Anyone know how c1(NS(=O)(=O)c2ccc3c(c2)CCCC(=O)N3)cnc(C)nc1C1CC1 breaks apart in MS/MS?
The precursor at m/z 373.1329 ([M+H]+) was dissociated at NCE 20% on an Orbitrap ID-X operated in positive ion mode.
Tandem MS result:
134.0708 9% "C7H8N3+", 148.0864 12% "C8H10N3+", 149.0942 19% "C8H11N3+", 373.1325 100% "C18H21N4O3S+"
